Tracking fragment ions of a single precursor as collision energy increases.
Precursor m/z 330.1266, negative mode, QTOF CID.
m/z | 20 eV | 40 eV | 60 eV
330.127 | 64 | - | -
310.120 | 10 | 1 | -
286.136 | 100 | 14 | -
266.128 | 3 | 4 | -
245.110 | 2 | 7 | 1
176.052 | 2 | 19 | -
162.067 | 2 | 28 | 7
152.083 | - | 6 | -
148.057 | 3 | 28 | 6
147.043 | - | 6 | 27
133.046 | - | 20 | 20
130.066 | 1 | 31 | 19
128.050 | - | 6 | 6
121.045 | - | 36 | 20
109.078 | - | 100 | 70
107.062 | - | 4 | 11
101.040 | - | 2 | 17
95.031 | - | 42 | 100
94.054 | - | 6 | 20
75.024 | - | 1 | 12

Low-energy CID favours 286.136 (C16H17FN3O-), whereas high-energy CID favours 95.031 (C6H4F-).
Adduct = [M-H]-
Fragments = 310.120 C17H16N3O3-, 286.136 C16H17FN3O-, 176.052 C10H7FNO-, 162.067 C8H8N3O-, 148.057 C9H7FN-, 133.046 C9H6F-, 130.066 C9H8N-, 121.045 C8H6F-
Formula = C17H18FN3O3
Smiles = Cc1nn(C)c(C)c1C(=O)N1CCc2c(F)ccc(C(=O)O)c2C1
